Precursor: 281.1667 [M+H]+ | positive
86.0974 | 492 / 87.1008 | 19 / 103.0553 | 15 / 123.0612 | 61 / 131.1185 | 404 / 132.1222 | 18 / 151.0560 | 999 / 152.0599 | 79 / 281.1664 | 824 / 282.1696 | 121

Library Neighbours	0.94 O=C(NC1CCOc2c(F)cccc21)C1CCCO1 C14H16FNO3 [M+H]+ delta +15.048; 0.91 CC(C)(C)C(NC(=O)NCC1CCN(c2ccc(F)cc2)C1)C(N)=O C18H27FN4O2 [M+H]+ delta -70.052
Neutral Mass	280.1587
Formula	C15H21FN2O2
Rdbe	6
Smiles	CCN(CC)CC(=O)NC1CCOc2c(F)cccc21
Instrument	Bruker timsTOF Pro 2
Collision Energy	20 eV
Ccs	170.3
